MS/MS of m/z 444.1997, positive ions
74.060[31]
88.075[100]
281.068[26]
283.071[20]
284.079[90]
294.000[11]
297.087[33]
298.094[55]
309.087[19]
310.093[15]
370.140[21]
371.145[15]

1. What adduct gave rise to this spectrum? [M]+
2. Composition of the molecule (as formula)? C22H28N4O6
3. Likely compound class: Anthracenes / Anthraquinones
4. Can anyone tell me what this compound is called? mitoxantrone
5. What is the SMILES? O=C1c2c(O)ccc(O)c2C(=O)c2c(NCCNCCO)ccc(NCCNCCO)c21
6. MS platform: Orbitrap ID-X
7. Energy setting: NCE 30%
